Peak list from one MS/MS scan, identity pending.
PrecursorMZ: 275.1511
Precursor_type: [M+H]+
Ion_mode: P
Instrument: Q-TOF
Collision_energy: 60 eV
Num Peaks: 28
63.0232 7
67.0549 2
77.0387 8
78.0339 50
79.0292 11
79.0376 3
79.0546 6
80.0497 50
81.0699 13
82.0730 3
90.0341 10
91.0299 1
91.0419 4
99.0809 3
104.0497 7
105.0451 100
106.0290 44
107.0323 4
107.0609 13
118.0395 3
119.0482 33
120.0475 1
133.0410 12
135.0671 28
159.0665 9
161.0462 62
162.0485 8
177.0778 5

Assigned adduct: [M+H]+. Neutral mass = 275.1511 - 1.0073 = 274.1438 Da.
At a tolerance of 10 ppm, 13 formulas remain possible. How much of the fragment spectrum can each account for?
C11H19FN4O3 -1.1 ppm, 37%
C14H18N4O2 +3.1 ppm, 97%
C9H19ClN8 +6.2 ppm, 57%
C11H22N4O2S -9.2 ppm, 34%
Note: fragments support C14H18N4O2 best. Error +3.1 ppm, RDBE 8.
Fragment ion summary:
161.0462 C7H5N4O+, loss of C7H14O
159.0665 C8H7N4+, loss of C6H12O2
135.0671 C6H7N4+, loss of C8H12O2
119.0482 C8H7O+, loss of C6H12N4O
81.0699 C6H9+, loss of C8H10N4O2
80.0497 C5H6N+, loss of C9H13N3O2
77.0387 C6H5+, loss of C8H14N4O2; phenyl
Parts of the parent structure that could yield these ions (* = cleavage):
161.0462 *C(=O)Nc1ccc2[nH]nnc2c1
135.0671 *Nc1ccc2[nH]nnc2c1
81.0699 *C1(*)CCCCC1
ID: O=C(CC1(O)CCCCC1)Nc1ccc2[nH]nnc2c1  FORMULA: C14H18N4O2
